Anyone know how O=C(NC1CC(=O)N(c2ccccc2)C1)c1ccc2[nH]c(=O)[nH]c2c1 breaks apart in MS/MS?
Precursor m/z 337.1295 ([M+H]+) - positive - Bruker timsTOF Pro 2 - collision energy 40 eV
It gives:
**Large (30-100%)** 160.077 [C10H10NO+]
**Medium (5-30%)** 132.082 [C9H10N+] / 104.050 [C7H6N+]
**Small (0-5%)** 117.058 [C8H7N+] / 161.035 [C8H5N2O2+] / 135.056 [C7H7N2O+] / 118.065 [C8H8N+] / 115.056 [C9H7+]
Collision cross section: 185.4
